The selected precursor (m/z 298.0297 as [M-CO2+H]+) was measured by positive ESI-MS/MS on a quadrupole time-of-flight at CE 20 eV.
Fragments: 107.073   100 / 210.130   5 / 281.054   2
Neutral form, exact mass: 341.0125
Which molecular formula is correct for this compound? C14H12ClNO5S
Tentative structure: Cc1cc(NS(=O)(=O)c2cccc(Cl)c2O)ccc1C(=O)O
